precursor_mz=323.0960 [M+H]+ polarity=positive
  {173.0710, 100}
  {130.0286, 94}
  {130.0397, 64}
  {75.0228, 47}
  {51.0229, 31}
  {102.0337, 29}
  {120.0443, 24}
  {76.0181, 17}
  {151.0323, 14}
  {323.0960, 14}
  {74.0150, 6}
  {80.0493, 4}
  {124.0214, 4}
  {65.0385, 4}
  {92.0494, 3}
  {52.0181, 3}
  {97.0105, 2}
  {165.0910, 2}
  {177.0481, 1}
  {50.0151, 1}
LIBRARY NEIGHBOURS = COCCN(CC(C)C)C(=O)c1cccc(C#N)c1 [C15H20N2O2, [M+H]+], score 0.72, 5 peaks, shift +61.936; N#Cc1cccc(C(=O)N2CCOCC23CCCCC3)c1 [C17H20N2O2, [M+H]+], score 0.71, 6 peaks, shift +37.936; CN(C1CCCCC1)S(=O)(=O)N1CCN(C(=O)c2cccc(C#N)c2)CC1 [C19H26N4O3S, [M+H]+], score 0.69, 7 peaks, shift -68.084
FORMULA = C17H14N4OS
INSTRUMENT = Orbitrap ID-X, MSn scans merged into one pseudo-MS2
COLLISION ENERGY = merged NCE 20/30/40/60
